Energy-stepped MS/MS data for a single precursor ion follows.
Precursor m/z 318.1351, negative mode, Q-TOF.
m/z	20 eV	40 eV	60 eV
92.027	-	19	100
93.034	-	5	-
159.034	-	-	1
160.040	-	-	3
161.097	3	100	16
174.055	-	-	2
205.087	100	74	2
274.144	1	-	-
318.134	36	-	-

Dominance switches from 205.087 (C12H13O3-) to 92.027 (C6H4O-) across the collision energy range.
Adduct: [M-H]-
Fragments: 205.087 C12H13O3-, 161.097 C11H13O-, 92.027 C6H4O-
Formula: C17H21NO5
Smiles: O=C(O)C1COCCN1C(=O)c1cccc(OC2CCCC2)c1
